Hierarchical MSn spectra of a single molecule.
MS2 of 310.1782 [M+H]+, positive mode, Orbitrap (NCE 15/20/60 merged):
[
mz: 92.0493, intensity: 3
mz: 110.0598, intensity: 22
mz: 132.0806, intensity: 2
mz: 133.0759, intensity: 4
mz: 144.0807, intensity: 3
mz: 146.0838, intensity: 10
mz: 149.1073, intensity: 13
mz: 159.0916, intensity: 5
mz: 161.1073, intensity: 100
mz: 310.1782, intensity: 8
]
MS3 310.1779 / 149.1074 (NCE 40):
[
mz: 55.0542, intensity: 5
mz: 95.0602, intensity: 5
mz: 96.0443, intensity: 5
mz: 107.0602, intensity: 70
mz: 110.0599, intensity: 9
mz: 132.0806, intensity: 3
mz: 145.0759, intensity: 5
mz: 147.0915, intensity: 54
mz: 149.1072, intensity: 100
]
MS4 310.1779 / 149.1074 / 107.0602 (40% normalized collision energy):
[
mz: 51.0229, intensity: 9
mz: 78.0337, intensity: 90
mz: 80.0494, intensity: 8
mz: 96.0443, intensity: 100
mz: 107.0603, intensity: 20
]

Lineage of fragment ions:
C16H20N7+, minus C7H7N5 gives C9H13N2+, minus C3H6 gives C6H7N2+
FORMULA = C16H19N7
SMILES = Cn1cnc2c(NCc3cccnc3N3CCCC3)ncnc21
